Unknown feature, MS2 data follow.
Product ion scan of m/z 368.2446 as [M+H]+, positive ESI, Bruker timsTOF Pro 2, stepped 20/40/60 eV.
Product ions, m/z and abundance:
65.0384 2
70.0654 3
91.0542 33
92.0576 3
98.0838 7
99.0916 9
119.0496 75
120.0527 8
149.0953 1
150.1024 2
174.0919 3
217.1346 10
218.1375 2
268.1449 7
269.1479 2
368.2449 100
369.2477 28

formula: C21H29N5O
smiles: CN1CCN(Cc2cccc(C(=O)N3CCCC(c4ccn[nH]4)C3)c2)CC1
name: 1-methyl-4-({3-[3-(1H-pyrazol-5-yl)piperidine-1-carbonyl]phenyl}methyl)piperazine
